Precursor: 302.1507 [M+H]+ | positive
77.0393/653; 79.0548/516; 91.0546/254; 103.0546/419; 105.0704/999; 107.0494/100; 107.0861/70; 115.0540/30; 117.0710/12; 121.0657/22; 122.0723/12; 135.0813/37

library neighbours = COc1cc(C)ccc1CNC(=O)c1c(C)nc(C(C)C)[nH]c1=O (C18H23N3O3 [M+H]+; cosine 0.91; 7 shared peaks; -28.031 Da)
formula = C16H19N3O3
smiles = Cc1ccc(OCC(=O)NCc2nc(C3CC3)no2)cc1C
instrument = Bruker timsTOF Pro 2
collision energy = 60 eV
ccs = 177.4
